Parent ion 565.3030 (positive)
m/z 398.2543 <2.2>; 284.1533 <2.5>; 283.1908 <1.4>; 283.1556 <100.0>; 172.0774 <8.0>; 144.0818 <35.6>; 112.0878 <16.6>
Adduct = [2M+H]+
Formula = C16H18N4O
Groups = amide, benzene ring, indole, pyrazole
Smiles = CCc1cc(NC(=O)Cc2cn(C)c3ccccc23)[nH]n1
Name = N-(3-ethyl-1H-pyrazol-5-yl)-2-(1-methyl-1H-indol-3-yl)acetamide
Instrument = Bruker timsTOF Pro 2
Collision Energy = 40 eV
Ccs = 251.1
